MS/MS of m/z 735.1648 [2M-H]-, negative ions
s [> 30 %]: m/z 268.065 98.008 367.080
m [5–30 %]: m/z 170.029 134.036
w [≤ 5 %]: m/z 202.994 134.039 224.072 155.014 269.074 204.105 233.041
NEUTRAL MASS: 368.0864
FORMULA: C16H20N2O4S2
SMILES: CCC(C)(NS(=O)(=O)Cc1cccc(C(=O)O)c1)c1nc(C)cs1
INSTRUMENT: Bruker timsTOF Pro 2
COLLISION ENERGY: 60 eV
CCS: 256.6
